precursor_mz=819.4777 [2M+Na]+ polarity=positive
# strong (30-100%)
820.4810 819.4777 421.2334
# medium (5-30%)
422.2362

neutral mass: 398.2430
formula: C21H30N6O2
instrument: Bruker timsTOF Pro 2
collision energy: 20 eV
ccs: 276.0
